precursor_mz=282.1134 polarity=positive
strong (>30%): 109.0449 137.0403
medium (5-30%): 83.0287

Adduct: [M+H]+
Candidate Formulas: C14H16FNO4 (-0.8 ppm), C9H17ClFN5O2 (+2.3 ppm), C9H20ClN5OS (-5.6 ppm); 26 CHNOPSFCl formulas within 10 ppm
Formula: C14H16FNO4
Fragments: 137.0403 C8H6FO+, 109.0449 C7H6F+
Diagnostic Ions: 109.0449 = fluorobenzyl
Groups: carboxylic acid, amide, methoxy, benzene ring, pyrrolidine, aryl fluoride
Smiles: COC1(C(=O)O)CCN(C(=O)c2cccc(F)c2C)C1
Name: 1-(3-fluoro-2-methylbenzoyl)-3-methoxypyrrolidine-3-carboxylic acid
Instrument: Bruker timsTOF Pro 2
Collision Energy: 40 eV
Ccs: 160.0
